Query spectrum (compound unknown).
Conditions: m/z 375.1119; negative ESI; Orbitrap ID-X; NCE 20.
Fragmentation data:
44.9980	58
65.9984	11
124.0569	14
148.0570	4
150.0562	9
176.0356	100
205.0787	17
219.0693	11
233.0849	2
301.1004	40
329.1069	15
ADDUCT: [M+HCOO]-
PRECURSOR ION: C17H16FN4O5-
NEUTRAL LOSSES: CH2O2 (formic acid from the adduct) to 329.1069
FORMULA: C16H15FN4O3
RDBE: 11
GROUPS: amide; alcohol; benzene ring; furan; aryl fluoride
SMILES: O=C(Nc1cccc(F)c1C)c1cn(CC(O)c2ccco2)nn1
